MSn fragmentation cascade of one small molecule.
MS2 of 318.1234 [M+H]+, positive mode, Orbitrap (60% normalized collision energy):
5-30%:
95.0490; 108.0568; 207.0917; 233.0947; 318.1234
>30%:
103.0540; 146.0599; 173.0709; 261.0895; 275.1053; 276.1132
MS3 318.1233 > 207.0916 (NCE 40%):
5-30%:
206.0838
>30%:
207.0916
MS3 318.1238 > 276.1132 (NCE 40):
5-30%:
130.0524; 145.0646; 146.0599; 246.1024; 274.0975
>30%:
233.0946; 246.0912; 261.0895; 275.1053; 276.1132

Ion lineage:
C19H16N3O2+ -(C2H2O)-> C17H14N3O+
Empirical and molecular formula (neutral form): C19H15N3O2. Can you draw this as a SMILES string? c1c(OC)cccc1-c1cc2nc(-c3ccccc3)cc(=O)n2[nH]1.
